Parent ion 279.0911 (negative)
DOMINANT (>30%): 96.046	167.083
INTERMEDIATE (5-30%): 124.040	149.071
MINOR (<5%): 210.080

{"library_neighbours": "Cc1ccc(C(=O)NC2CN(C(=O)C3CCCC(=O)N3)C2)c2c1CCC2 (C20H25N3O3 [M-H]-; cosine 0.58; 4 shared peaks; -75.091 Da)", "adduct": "[M-H]-", "formula": "C14H17ClN2O2", "fragments": "167.083 C8H11N2O2-, 149.071 C8H9N2O-, 96.046 C5H6NO-", "groups": "amide, lactam, benzene ring, aryl chloride", "smiles": "CC(NC(=O)C1CCCC(=O)N1)c1ccccc1Cl", "name": "(2R)-N-[(1S)-1-(2-chlorophenyl)ethyl]-6-oxopiperidine-2-carboxamide", "instrument": "Bruker timsTOF Pro 2", "collision_energy": "40 eV", "ccs": "167.9"}
